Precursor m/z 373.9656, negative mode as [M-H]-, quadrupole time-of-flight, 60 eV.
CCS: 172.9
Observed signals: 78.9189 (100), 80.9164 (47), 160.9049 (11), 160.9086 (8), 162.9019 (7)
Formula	C12H14BrN3O2S2
Groups	sulfonamide; thiophene; imidazole; aryl bromide
Smiles	O=S(=O)(NCC1CCc2nccn2C1)c1sccc1Br
